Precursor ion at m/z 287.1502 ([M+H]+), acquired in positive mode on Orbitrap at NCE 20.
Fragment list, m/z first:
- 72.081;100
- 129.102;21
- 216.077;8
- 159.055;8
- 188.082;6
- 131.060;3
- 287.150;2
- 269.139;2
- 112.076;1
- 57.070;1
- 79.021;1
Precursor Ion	C15H19N4O2+
Neutral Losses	C4H9N (pyrrolidine) to 216.077
Formula	C15H18N4O2
Rdbe	9
Groups	amide; benzene ring; pyrrolidine; pyrazole
Smiles	O=C(Cc1ccc2[nH]ncc2c1)NCC(=O)N1CCCC1
